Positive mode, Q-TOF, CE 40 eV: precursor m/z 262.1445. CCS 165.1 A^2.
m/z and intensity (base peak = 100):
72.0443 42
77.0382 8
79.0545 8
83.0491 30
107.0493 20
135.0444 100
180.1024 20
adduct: [M+H]+
formula: C15H19NO3
groups: ester; amide; benzene ring
smiles: Cc1ccc(C(=O)N(C)C)cc1OC(=O)C1CC1C
